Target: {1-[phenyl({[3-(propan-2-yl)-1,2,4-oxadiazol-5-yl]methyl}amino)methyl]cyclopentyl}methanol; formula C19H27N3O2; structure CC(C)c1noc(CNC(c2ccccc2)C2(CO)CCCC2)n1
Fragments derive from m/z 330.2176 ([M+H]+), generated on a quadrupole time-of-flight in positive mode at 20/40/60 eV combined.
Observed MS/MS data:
- 91.055 | 999
- 171.117 | 907
- 129.070 | 738
- 142.098 | 479
- 143.088 | 209
- 128.062 | 197
- 117.070 | 160
- 115.055 | 105
CCS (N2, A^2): 183.1
